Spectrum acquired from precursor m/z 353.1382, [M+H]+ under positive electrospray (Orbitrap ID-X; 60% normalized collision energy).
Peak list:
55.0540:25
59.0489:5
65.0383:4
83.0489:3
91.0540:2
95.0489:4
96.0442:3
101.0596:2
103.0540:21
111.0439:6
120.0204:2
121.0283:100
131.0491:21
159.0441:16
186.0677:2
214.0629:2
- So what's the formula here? C21H20O5
- Give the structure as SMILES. c1cc(OCCCCC(=O)O)ccc1C(=O)c1ccc(OCC#C)cc1
